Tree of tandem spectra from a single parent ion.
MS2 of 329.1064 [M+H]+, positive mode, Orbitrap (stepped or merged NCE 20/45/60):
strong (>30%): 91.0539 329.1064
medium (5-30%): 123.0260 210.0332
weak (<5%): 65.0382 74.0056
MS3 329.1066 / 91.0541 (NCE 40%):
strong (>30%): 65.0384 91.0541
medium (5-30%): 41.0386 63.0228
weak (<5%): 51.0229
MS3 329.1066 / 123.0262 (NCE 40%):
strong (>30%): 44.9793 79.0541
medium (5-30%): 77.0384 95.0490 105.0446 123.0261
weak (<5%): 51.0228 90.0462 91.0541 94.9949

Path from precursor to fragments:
C16H17N4O2S+, minus C9H10N4O2S gives C7H7+
FORMULA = C16H16N4O2S
SMILES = n1sc(N2CC3C(=O)N(Cc4ccccc4)C(=O)C3C2)nc1C
